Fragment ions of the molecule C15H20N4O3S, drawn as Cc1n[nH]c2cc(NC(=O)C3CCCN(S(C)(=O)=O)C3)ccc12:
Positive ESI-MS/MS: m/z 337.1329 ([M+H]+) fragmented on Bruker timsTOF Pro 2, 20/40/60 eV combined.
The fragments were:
{"peak_list": [[80.050,5],[82.065,2],[83.073,3],[84.081,33],[107.061,8],[108.012,5],[121.076,4],[131.061,4],[132.067,3],[133.064,5],[146.072,2],[147.079,13],[148.087,100],[149.071,3],[160.088,3],[162.059,26],[174.067,7],[190.054,2],[202.098,7],[337.134,90]]}
